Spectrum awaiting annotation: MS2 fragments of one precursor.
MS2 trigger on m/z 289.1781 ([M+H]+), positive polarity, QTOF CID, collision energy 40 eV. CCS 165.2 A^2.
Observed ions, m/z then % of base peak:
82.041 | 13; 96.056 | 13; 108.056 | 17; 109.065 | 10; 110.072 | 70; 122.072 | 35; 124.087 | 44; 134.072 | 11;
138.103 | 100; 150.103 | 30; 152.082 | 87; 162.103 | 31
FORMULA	C14H20N6O
SMILES	Cc1cc(C)nc(N(C)CC2OCCC2c2ncn[nH]2)n1
